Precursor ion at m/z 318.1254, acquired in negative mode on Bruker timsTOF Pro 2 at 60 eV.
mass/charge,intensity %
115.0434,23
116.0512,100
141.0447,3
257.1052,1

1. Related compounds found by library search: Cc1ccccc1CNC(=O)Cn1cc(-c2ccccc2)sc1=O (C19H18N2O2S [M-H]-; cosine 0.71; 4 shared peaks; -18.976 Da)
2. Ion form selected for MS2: [M-H]-
3. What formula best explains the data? C19H17N3O2
4. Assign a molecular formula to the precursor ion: C19H16N3O2-
5. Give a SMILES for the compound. NC(=O)C1c2ccccc2CCN1C(=O)c1cc2ccccc2[nH]1
6. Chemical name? 2-(1H-indole-2-carbonyl)-1,2,3,4-tetrahydroisoquinoline-1-carboxamide
